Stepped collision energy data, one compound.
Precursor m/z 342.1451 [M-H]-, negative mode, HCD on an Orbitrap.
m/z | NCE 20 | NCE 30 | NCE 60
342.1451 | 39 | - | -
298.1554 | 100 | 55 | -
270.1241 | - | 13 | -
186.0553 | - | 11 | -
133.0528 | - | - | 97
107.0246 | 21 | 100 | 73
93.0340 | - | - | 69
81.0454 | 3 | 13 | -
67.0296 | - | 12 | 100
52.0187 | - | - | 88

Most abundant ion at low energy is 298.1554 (C17H20N3O2-); at high energy it is 67.0296 (C3H3N2-).
Fragments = 298.1554 C17H20N3O2-; 270.1241 C15H16N3O2-; 186.0553 C11H8NO2-; 107.0246 C5H3N2O-; 93.0340 C6H5O-; 81.0454 C4H5N2-; 67.0296 C3H3N2-; 52.0187 C3H2N-
Formula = C18H21N3O4
Smiles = CCOc1ccc(C2CCCN2C(=O)Cn2ccc(C(=O)O)n2)cc1
